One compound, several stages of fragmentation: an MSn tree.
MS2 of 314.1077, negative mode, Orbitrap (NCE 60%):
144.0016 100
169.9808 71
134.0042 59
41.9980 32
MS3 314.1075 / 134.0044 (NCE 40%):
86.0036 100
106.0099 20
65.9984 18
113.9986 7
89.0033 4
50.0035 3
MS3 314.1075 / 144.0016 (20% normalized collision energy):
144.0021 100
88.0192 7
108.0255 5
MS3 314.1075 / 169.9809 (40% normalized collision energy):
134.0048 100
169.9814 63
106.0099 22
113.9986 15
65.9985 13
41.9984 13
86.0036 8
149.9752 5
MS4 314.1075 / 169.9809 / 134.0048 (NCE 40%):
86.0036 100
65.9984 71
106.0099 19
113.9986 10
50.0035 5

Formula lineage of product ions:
C14H18ClFN3O2-, minus C7H17ClN2O gives C7HFNO-
C14H18ClFN3O2-, minus C8H14N2O2 gives C6H4ClFN-
C14H18ClFN3O2-, minus C7H16N2O gives C7H2ClFNO-, minus ClH gives C7HFNO-
Q: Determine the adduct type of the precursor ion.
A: [M-H]-
Q: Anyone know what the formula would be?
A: C14H19ClFN3O2
Q: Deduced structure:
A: CC(O)CN1CCN(C(=O)Nc2cc(F)cc(Cl)c2)CC1
